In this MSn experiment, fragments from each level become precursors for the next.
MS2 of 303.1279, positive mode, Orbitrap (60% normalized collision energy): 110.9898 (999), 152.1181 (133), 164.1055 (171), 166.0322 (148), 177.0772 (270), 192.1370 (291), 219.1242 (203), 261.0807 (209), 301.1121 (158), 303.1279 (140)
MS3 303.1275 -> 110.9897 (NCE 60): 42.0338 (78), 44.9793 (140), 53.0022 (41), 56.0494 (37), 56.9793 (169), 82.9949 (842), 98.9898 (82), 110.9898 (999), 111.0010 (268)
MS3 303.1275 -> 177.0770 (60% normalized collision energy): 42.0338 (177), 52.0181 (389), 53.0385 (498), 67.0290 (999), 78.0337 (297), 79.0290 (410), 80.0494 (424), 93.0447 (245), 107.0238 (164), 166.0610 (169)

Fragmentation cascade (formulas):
C15H19N4OS+ -(C10H16N4)-> C5H3OS+
C15H19N4OS+ -(C7H10S)-> C8H9N4O+
Adduct: [M+H]+
Formula: C15H18N4OS
Smiles: c1(N2CCCC2)nc(C)c(NC(=O)c2cccs2)c(C)n1
